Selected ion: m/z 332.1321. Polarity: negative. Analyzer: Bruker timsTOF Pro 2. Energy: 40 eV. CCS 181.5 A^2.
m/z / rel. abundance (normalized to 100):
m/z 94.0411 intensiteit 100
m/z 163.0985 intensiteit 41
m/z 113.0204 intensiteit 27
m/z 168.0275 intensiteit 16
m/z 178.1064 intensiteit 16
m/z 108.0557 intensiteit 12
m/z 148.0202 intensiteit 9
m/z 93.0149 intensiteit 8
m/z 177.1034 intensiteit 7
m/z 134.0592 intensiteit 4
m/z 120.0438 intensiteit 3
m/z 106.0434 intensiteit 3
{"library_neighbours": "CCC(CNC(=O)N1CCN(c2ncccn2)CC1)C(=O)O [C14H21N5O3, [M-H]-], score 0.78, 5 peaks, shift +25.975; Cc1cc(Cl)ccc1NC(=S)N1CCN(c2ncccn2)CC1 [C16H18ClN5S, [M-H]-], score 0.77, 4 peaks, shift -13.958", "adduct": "[M-H]-", "formula": "C16H17F2N5O", "fragments": "163.0985 C8H11N4-, 113.0204 C6H3F2-, 94.0411 C4H4N3-", "groups": "urea, benzene ring, piperazine, aryl fluoride", "smiles": "O=C(NCc1cc(F)ccc1F)N1CCN(c2cccnn2)CC1"}
